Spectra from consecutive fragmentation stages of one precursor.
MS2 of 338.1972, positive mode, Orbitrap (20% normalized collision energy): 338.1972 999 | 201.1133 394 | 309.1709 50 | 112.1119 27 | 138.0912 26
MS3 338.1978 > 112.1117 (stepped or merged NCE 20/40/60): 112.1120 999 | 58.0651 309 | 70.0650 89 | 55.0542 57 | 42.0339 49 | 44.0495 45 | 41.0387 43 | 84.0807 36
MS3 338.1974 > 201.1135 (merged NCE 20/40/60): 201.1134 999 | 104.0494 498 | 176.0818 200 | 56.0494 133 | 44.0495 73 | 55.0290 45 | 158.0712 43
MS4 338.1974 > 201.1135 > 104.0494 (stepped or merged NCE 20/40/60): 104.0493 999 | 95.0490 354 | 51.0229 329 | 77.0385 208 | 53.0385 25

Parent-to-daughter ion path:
C19H24N5O+ -(C12H10N4O)-> C7H14N+
C19H24N5O+ -(C8H11NO)-> C11H13N4+ -(C4H7N3)-> C7H6N+
- How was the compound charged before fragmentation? [M+H]+
- Neutral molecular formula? C19H23N5O
- Resolved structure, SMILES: O=C(C1CC12CCNCC2)N1CCn2c(nnc2-c2ccccc2)C1
